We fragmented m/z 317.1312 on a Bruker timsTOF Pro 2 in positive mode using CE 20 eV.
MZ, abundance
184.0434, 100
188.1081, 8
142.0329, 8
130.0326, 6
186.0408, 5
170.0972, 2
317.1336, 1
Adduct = [M+H]+
Formula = C17H20N2O2S
Smiles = Cc1sc(=O)n(CCC(=O)Nc2ccc3c(c2)CCC3)c1C
